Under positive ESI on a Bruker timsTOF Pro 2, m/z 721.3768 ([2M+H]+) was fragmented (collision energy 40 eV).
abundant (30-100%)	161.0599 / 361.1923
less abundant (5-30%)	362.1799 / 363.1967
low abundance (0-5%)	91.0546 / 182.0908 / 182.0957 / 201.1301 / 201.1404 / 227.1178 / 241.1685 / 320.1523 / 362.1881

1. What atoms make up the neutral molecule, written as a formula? C23H24N2O2
2. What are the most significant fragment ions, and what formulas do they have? 361.1923 C23H25N2O2+; 320.1523 C20H20N2O2+; 227.1178 C14H15N2O+; 182.0957 C13H12N+; 161.0599 C10H9O2+
3. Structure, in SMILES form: C=CCOc1ccccc1C(=O)N1CCC(c2c[nH]c3ccccc23)CC1
